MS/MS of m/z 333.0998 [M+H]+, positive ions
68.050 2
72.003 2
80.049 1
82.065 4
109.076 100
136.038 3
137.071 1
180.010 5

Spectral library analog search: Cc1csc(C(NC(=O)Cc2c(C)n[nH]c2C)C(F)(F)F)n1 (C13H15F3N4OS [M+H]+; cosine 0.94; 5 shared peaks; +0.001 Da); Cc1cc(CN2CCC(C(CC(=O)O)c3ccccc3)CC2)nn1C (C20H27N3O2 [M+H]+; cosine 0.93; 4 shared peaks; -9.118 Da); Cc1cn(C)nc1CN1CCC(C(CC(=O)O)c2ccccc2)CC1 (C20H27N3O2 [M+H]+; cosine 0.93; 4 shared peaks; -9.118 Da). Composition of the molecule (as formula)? C13H15F3N4OS. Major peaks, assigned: 180.010 C6H5F3NS+; 109.076 C6H9N2+. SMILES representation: Cc1csc(C(NC(=O)Cc2cnn(C)c2C)C(F)(F)F)n1. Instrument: Bruker timsTOF Pro 2. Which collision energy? 60 eV. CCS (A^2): 179.8.
